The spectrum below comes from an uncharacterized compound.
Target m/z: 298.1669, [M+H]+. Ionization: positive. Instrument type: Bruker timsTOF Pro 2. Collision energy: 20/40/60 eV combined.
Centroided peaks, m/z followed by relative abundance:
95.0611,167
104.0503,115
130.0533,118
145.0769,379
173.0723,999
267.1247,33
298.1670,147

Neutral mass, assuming [M+H]+: 298.1669 - 1.0073 = 297.1596 Da.
19 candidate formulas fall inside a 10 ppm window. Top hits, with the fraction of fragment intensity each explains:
C8H21ClFN9 +1.3 ppm, 78%
C13H20FN5O2 -1.6 ppm, 45%
C16H19N5O +2.2 ppm, 100%
C8H23N7O3S +4.4 ppm, 57%
Fragment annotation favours C16H19N5O, with a +2.2 ppm error and RDBE of 10.
Product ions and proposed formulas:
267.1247 C15H15N4O+, loss of methylamine (CH5N)
173.0723 C10H9N2O+, loss of C6H11N3
145.0769 C9H9N2+, loss of C7H11N3O
130.0533 C8H6N2+, loss of C8H14N3O
95.0611 C5H7N2+, loss of C11H13N3O
Structure: Cc1nc2cc(C(=O)N(C)Cc3nccn3C)ccc2n1C (C16H19N5O).
